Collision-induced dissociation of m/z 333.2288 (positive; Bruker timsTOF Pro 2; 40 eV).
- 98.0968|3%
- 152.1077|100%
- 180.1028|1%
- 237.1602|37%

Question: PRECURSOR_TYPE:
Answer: [M+H]+
Question: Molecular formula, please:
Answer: C18H28N4O2
Question: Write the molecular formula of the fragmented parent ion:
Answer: C18H29N4O2+
Question: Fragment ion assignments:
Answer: 237.1602 C13H21N2O2+; 152.1077 C9H14NO+; 98.0968 C6H12N+
Question: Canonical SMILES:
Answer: CCN1CC(C(=O)N2CCCCC2Cn2nc(C)cc2C)CC1=O
